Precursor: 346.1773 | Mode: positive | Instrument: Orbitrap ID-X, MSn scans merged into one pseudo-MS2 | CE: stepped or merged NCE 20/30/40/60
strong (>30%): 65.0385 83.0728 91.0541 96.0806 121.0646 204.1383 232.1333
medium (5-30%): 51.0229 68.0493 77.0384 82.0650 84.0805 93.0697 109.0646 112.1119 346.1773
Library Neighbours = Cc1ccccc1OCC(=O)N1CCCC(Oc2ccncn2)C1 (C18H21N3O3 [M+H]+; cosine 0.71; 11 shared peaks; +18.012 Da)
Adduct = [M+H]+
Formula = C18H23N3O4
Fragments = 232.1333 C14H18NO2+, 204.1383 C13H18NO+, 121.0646 C8H9O+, 112.1119 C7H14N+, 96.0806 C6H10N+, 91.0541 C7H7+, 83.0728 C5H9N+, 65.0385 C5H5+
Smiles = Cc1cccc(OCC(=O)N2CCCC(OCc3nc(C)no3)C2)c1
Name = 1-{3-[(3-METHYL-1,2,4-OXADIAZOL-5-YL)METHOXY]PIPERIDIN-1-YL}-2-(3-METHYLPHENOXY)ETHAN-1-ONE
